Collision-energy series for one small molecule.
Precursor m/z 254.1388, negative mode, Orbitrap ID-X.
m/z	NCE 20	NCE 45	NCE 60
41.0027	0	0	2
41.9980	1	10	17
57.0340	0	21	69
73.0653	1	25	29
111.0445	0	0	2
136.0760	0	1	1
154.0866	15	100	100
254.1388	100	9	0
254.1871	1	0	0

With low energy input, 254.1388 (C13H20NO4-) is the prominent product ion; with high energy input, 154.0866 (C8H12NO2-) is.
1. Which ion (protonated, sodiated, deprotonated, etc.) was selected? [M-H]-
2. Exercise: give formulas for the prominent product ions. 154.0866 C8H12NO2-, 73.0653 C4H9O-, 57.0340 C3H5O-, 41.9980 CNO-
3. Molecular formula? C13H21NO4
4. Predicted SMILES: CC(C)(C)OC(=O)N1CC2CCCC2(C(=O)O)C1
